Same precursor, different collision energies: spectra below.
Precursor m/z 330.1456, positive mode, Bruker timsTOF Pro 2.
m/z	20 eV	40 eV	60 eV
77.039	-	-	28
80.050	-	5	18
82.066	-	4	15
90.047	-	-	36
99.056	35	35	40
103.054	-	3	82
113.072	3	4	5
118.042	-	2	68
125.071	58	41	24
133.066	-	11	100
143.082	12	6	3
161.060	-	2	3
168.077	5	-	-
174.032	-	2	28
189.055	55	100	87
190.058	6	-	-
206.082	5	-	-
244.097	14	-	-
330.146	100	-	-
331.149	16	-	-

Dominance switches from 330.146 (C17H20N3O4+) to 133.066 (C9H9O+) across the collision energy range.
Name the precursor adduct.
[M+H]+
Fragment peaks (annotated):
244.097 C14H14NO3+; 189.055 C11H9O3+; 133.066 C9H9O+; 125.071 C6H9N2O+; 118.042 C6H4N3+; 103.054 C8H7+; 99.056 C4H7N2O+; 82.066 C5H8N+
Composition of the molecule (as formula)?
C17H19N3O4
Proposed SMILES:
COc1cccc2c(C)c(C(=O)N3CC(N4CCNC4=O)C3)oc12
